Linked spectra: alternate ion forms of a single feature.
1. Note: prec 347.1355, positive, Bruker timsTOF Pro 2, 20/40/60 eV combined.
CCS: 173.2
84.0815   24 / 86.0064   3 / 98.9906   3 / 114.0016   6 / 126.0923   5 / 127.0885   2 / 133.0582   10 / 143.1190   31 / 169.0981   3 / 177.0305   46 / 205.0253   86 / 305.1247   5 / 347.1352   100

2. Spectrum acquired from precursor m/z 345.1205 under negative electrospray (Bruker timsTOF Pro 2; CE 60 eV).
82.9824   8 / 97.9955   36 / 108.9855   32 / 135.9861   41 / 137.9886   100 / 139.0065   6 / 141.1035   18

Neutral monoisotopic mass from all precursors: 346.1282 from 347.1355 as [M+H]+, 346.1278 from 345.1205 as [M-H]-.
- Formula: C14H20F2N4O2S
- Which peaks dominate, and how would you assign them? from the [M+H]+ precursor, 305.1247 C12H19F2N4OS+; 205.0253 C7H7F2N2OS+; 177.0305 C6H7F2N2S+; 143.1190 C7H15N2O+; 84.0815 C5H10N+
- Proposed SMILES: CC(=O)NC1CCCN(C(=O)Cc2csc(NCC(F)F)n2)C1
- Which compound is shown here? N-[1-(2-{2-[(2,2-difluoroethyl)amino]-1,3-thiazol-4-yl}acetyl)piperidin-3-yl]acetamide
